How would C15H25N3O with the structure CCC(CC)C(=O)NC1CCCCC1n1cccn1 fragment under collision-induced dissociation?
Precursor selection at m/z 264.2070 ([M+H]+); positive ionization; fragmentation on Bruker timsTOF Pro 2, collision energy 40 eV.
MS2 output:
INTENSE [30-100%]: [81.0700 [C6H9+], 98.0966 [C6H12N+], 116.1073 [C6H14NO+]]
MODERATE [5-30%]: [69.0450 [C3H5N2+], 71.0859 [C5H11+], 79.0546 [C6H7+]]
FAINT [0-5%]: [166.1343 [C9H16N3+], 196.1699 [C12H22NO+]]
CCS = 160.5
